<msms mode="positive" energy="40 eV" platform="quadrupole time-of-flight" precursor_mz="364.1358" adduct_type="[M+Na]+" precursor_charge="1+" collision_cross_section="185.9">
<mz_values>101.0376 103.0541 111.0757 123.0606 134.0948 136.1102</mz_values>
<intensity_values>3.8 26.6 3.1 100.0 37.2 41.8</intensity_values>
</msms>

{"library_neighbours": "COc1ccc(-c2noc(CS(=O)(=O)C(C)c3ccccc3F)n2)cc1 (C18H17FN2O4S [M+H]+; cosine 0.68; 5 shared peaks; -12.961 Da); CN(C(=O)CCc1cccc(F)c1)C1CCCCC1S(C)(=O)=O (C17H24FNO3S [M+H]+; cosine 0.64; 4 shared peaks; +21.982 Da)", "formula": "C17H24FNO3S", "rdbe": "6", "smiles": "CC1CCCC(C)N1C(=O)CS(=O)(=O)C(C)c1cccc(F)c1", "name": "1-(2,6-dimethylpiperidin-1-yl)-2-[1-(3-fluorophenyl)ethanesulfonyl]ethan-1-one"}
